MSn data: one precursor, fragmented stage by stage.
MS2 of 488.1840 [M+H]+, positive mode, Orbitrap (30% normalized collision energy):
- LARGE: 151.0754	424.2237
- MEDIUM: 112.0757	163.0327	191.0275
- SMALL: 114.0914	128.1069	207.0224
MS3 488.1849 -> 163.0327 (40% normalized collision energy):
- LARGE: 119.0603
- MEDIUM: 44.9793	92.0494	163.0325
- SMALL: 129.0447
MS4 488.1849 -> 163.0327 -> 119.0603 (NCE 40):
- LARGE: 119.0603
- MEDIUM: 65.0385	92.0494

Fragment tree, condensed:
C24H30N3O6S+ -(C16H23NO6)-> C8H7N2S+ -(CS)-> C7H7N2+
Q: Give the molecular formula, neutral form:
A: C24H29N3O6S
Q: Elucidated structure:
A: COc1cc(CS(=O)(=O)c2nc3ccccc3n2CC(=O)N2CC(C)OC(C)C2)cc(OC)c1
